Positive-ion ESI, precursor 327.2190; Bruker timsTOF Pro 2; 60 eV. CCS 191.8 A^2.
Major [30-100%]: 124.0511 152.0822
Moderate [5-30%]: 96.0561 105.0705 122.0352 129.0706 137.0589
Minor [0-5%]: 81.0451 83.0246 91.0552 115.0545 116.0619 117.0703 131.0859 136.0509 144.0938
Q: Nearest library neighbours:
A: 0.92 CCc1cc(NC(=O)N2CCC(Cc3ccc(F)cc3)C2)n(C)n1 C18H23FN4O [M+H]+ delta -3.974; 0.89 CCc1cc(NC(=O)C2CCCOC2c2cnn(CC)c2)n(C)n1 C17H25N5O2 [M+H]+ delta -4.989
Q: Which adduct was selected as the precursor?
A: [M+H]+
Q: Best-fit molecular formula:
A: C19H26N4O
Q: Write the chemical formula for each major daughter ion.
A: 152.0822 C7H10N3O+; 124.0511 C5H6N3O+; 96.0561 C4H6N3+
Q: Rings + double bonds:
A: 9
Q: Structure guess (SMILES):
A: CCc1cc(NC(=O)N2CCC(c3ccccc3C)CC2)n(C)n1
Q: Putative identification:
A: N-(3-ethyl-1-methyl-1H-pyrazol-5-yl)-4-(2-methylphenyl)piperidine-1-carboxamide
